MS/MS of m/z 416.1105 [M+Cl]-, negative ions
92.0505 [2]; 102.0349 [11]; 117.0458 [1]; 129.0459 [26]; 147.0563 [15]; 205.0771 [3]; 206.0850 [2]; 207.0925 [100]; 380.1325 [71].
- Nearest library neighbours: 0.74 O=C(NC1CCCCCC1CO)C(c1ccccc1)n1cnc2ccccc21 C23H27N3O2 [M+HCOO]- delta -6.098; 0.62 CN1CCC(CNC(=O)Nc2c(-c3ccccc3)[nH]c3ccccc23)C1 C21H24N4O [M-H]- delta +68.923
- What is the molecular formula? C20H17F2N5O
- Precursor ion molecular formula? C20H17ClF2N5O-
- Assigned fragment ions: 380.1325 C20H16F2N5O-; 207.0925 C14H11N2-; 129.0459 C8H5N2-
- Which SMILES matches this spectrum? C(C(=O)Nc1cnn(C)c1C(F)F)(c1ccccc1)n1cnc2ccccc21
- Which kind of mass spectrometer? Orbitrap ID-X, MSn scans merged into one pseudo-MS2
- Collision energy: NCE 15/20/40/60 merged
